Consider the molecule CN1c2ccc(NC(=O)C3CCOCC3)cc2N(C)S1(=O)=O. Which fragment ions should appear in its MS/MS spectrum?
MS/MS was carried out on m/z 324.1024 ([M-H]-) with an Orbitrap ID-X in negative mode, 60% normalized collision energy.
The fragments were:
large, 30-100%: [148.0877 [C8H10N3-] 244.1089 [C13H14N3O2-]]
medium, 5-30%: [111.0448 [C6H7O2-] 132.0564 133.0643 260.1405 [C14H18N3O2-]]
small, 0-5%: [83.0499 [C5H7O-] 146.0717 [C8H8N3-] 158.0357 162.0671 172.0514 214.0987 [C12H12N3O-]]
